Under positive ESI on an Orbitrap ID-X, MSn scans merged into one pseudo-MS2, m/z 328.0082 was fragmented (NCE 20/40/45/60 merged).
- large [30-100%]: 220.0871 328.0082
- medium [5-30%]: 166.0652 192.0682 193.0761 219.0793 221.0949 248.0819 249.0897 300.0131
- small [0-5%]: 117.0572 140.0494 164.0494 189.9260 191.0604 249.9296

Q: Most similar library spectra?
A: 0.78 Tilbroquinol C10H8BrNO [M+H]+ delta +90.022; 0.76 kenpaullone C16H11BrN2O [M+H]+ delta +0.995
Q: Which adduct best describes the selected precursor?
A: [M+H]+
Q: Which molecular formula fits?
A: C15H10BrN3O
Q: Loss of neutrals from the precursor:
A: BrH (hydrogen bromide) to 248.0819
Q: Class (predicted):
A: Indoles and derivatives / Indoles
Q: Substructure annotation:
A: lactam; benzene ring; pyridine; indole; aryl bromide
Q: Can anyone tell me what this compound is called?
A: 1-Azakenpaullone
Q: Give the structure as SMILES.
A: O=C1Cc2c([nH]c3ccc(Br)cc23)-c2ncccc2N1
